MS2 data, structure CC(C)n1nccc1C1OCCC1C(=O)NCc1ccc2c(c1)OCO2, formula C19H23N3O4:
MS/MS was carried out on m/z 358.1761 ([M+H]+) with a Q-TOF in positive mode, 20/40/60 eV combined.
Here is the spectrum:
> 30 %: 135.0445	358.1766
5–30 %: 77.0385	121.0763	139.0870
≤ 5 %: 79.0542	81.0469	105.0336	316.1291
CCS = 186.8
